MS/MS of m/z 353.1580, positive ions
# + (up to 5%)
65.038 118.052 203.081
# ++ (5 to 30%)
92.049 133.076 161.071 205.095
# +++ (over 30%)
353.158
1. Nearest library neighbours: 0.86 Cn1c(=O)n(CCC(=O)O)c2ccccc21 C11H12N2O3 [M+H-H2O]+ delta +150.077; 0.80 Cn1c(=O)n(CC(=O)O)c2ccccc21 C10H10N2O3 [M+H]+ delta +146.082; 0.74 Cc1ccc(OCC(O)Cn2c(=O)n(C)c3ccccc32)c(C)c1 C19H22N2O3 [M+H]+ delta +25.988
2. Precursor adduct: [M+Na]+
3. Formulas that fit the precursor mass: C17H22N4O3 (-1.2 ppm), C10H28ClN6O2P (-3.7 ppm), C14H23FN4O4 (-4.7 ppm); 22 CHNOPSFCl formulas within 5 ppm
4. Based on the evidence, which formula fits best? C17H22N4O3
5. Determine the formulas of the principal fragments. 205.095 C9H14N2NaO2+; 161.071 C9H9N2O+; 133.076 C8H9N2+
6. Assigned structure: Cn1c(=O)n(CCC(=O)N2CCCC(C(N)=O)C2)c2ccccc21
7. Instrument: Orbitrap ID-X, MSn scans merged into one pseudo-MS2
8. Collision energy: merged NCE 20/40/45/60
